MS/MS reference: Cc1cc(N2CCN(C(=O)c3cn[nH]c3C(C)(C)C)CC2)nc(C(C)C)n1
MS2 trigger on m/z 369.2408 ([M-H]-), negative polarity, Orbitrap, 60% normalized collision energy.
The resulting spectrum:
strong (>30%) at m/z 123.092 [C7H11N2-] / 150.103 [C8H12N3-] / 219.161 [C12H19N4-].
medium (5-30%) at m/z 65.998 / 108.032 / 164.119 [C9H14N3-] / 176.082 [C9H10N3O-] / 369.241 [C20H29N6O-].
